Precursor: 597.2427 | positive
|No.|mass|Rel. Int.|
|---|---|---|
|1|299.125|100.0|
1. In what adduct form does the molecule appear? [2M+H]+
2. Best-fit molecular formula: C14H14N6O2
3. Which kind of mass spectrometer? Bruker timsTOF Pro 2
4. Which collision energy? 20 eV
5. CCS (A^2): 218.8
